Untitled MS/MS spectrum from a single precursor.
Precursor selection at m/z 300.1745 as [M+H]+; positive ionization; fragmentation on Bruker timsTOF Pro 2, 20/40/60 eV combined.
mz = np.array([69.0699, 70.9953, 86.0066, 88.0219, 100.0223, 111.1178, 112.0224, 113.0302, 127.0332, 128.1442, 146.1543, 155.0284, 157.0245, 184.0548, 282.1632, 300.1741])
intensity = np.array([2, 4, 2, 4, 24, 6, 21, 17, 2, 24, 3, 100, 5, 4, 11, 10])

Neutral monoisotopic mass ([M+H]+): 300.1745 - 1.0073 = 299.1672 Da
We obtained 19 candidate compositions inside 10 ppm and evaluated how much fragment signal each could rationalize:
C14H25N3O2S +1.6 ppm, 93%
C13H27ClFNO3 +2.9 ppm, 63%
C12H27FNO4P +3.5 ppm, 67%
The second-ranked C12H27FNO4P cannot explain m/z 100.0223, whereas C14H25N3O2S assigns it as C4H6NS+.
C14H25N3O2S is favoured by the fragmentation data (+1.6 ppm; RDBE 4).
Fragment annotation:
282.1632 C14H24N3OS+, loss of water (H2O)
155.0284 C6H7N2OS+, loss of C8H19NO
128.1442 C8H18N+, loss of C6H8N2O2S
113.0302 C5H7NS+, loss of C9H19N2O2
112.0224 C5H6NS+, loss of C9H20N2O2
111.1178 C8H15+, loss of C6H11N3O2S
100.0223 C4H6NS+, loss of C10H20N2O2
Structural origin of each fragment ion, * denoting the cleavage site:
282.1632 *C(C(C)C)C(C)(C)CNC(=O)NCc1cnc(C)s1
155.0284 *C(=O)NCc1cnc(C)s1
128.1442 *NCC(C)(C)C(*)C(C)C
113.0302 *Cc1cnc(C)s1
Everything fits Cc1ncc(CNC(=O)NCC(C)(C)C(O)C(C)C)s1, a C14H25N3O2S molecule.
Without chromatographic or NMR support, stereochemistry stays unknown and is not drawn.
